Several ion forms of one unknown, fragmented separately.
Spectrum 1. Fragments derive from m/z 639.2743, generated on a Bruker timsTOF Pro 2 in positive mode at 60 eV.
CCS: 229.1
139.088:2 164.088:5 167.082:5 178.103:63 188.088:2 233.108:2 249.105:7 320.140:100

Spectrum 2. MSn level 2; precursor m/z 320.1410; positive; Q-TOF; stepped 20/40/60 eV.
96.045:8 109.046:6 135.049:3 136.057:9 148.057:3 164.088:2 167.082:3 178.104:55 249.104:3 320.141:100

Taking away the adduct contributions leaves 319.1335 from 639.2743 as [2M+H]+, 319.1337 from 320.1410 as [M+H]+.
{"formula": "C16H18FN3O3", "fragments": "from the [2M+H]+ precursor, 320.140 C16H19FN3O3+; 178.103 C11H13FN+; 164.088 C10H11FN+", "smiles": "Cc1cc(F)ccc1N1CCCC(N2C(=O)CN(C)C2=O)C1=O"}
